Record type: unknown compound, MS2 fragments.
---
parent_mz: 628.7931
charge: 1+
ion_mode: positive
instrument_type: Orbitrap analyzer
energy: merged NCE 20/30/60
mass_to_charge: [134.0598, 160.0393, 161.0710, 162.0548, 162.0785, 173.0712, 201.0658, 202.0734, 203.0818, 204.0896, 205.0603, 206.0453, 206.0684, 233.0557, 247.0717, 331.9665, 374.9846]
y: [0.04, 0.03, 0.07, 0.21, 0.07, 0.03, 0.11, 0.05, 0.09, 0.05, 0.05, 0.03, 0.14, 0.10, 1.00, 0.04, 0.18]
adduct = [M+H]+
neutral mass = 627.7853
precursor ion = C12H12I3N2O4+
fragments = 374.9846 C12H12IN2O4+
formula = C12H11I3N2O4
smiles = CC(=O)Nc1c(I)c(C(=O)O)c(I)c(N(C)C(C)=O)c1I
name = Metrizoic acid
